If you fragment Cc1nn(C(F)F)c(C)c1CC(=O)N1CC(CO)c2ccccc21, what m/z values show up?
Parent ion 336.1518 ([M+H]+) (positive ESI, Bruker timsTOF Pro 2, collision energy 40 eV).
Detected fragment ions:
high (> 30 %): [109.077,132.082,159.074 [C7H9F2N2+]]
mid (5–30 %): [117.058,227.118]
low (≤ 5 %): [118.065 [C8H8N+],130.066,139.068,150.092 [C9H12NO+],180.082,187.068 [C8H9F2N2O+],197.109,296.141 [C17H18N3O2+]]
CCS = 179.4
